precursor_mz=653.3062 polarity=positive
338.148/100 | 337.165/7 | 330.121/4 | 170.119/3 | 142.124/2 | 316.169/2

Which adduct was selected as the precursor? [2M+Na]+
Empirical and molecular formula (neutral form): C17H21N3O3
What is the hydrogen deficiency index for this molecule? 9
Putative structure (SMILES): o1nc(C2CCCCCN2C(=O)COC)nc1-c1ccccc1
Instrument: Bruker timsTOF Pro 2
CE: 40 eV
Collision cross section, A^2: 251.7
